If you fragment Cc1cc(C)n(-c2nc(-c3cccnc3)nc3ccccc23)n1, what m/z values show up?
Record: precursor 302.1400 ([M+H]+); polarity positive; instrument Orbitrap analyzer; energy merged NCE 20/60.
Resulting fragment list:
30-100%: 302.1400 [C18H16N5+]. 5-30%: 105.0443 206.0710 [C13H8N3+] 234.1024 246.0898 258.1023 286.1090 [C17H12N5+].
